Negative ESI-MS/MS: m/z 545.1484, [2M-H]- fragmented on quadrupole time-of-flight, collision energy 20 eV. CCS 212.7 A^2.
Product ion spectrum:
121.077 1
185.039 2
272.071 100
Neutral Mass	273.0783
Precursor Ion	C20H29N6O8S2-
Fragments	272.071 C10H14N3O4S-
Formula	C10H15N3O4S
Rdbe	5
Groups	carboxylic acid, sulfonamide, pyrazole
Smiles	CC(NS(=O)(=O)c1cnn(CC2CC2)c1)C(=O)O
